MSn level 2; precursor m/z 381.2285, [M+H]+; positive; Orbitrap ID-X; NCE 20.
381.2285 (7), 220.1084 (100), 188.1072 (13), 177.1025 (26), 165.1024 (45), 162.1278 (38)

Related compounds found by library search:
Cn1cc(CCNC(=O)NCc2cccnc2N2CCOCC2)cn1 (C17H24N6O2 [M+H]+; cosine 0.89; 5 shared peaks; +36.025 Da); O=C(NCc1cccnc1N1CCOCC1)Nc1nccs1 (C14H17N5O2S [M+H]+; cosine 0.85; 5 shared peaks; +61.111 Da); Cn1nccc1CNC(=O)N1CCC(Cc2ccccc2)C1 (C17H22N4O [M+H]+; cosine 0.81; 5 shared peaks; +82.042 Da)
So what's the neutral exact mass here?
380.2212
What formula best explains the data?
C22H28N4O2
Q: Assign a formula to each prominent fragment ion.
220.1084 C11H14N3O2+; 165.1024 C9H13N2O+; 162.1278 C11H16N+
Structure, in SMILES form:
O=C(NCc1cccnc1N1CCOCC1)N1CCCC1Cc1ccccc1
